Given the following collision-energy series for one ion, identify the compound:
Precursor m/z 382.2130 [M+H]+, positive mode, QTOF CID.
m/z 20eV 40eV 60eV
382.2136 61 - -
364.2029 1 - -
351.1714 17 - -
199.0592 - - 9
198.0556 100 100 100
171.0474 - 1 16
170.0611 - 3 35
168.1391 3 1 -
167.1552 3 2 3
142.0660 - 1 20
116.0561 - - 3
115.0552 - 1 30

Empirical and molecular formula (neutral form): C22H27N3O3
Structure, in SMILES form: CNC(=O)CC1(CNC(=O)c2ccccc2Oc2cccnc2)CCCCC1
What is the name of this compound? N-({1-[(methylcarbamoyl)methyl]cyclohexyl}methyl)-2-(pyridin-3-yloxy)benzamide
